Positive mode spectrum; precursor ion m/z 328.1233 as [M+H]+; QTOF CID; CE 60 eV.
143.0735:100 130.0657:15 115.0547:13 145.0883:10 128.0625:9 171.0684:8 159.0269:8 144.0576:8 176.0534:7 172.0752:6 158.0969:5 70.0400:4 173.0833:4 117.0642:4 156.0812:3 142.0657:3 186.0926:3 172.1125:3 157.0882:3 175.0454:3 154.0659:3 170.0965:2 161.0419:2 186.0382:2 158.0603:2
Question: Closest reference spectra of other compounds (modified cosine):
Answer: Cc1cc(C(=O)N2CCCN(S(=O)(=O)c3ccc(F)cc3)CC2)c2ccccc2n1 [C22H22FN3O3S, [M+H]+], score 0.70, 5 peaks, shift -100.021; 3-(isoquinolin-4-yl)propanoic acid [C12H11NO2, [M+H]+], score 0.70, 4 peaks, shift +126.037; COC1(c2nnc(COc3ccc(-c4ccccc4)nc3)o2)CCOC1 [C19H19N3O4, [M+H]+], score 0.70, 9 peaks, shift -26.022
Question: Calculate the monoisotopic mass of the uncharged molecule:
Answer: 327.1154
Question: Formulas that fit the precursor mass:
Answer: C13H18FN5O2S (-1.5 ppm), C16H17N5OS (+2.0 ppm), C13H15F6N3 (-3.0 ppm), C12H23ClFN3O2S (-7.1 ppm), C13H27ClNO2PS (-8.7 ppm); 50 CHNOPSFCl formulas within 10 ppm
Question: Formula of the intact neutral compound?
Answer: C16H17N5OS
Question: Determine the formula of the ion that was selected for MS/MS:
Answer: C16H18N5OS+
Question: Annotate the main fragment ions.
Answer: 176.0534 C10H10NS+, 159.0269 C10H7S+, 70.0400 C2H4N3+
Question: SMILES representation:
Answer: O=C(CCn1cncn1)Nc1nc2c3c(ccc2s1)CCCC3
